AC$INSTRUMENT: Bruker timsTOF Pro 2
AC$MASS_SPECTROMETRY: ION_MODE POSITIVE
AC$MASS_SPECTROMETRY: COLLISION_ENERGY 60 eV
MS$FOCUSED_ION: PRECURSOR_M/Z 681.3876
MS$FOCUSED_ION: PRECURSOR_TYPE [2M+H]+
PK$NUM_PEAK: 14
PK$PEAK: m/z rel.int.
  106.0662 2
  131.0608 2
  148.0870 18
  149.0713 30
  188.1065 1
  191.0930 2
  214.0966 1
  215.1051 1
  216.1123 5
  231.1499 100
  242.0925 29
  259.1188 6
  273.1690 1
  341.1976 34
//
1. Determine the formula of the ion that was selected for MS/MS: C38H49N8O4+
2. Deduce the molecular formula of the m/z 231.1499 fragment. C14H19N2O+
3. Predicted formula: C19H24N4O2
4. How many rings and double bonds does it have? 10
5. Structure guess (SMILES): O=C(NC1CCCCC1)c1ccc(NCc2noc(C3CC3)n2)cc1
